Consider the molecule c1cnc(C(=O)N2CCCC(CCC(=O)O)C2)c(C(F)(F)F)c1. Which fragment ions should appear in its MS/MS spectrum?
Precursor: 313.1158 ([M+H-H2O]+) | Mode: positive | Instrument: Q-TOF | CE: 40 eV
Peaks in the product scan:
126.015	49
146.021	999
174.013	38
174.019	157
175.016	30
241.104	33
269.089	30
Ion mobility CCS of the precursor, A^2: 158.6
